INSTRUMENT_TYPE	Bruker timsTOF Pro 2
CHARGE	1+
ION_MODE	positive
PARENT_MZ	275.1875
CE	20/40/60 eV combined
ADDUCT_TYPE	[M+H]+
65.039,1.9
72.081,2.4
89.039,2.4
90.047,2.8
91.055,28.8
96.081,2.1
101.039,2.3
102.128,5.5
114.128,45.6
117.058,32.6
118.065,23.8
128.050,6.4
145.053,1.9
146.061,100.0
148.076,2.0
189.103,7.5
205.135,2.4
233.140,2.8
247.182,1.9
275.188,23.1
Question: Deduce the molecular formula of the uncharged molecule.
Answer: C15H22N4O
Question: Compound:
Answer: 4-(4-{[bis(propan-2-yl)amino]methyl}-1H-1,2,3-triazol-1-yl)phenol
Question: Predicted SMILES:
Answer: CC(C)N(Cc1cn(-c2ccc(O)cc2)nn1)C(C)C
